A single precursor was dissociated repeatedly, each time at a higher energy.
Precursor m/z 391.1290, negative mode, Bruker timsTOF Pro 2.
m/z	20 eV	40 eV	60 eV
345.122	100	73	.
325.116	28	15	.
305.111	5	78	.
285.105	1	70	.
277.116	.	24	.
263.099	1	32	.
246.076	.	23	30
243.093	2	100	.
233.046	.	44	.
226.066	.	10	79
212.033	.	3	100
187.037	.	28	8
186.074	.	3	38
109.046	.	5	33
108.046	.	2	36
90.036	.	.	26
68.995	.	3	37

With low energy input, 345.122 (C16H17F4N2O2-) is the prominent product ion; with high energy input, 212.033 (C10H5F3NO-) is.
adduct: [M+HCOO]-
formula: C16H18F4N2O2
smiles: FC(F)(F)C1CCC(NC(C)=O)CN1C(=O)c1cc(C)cc(F)c1
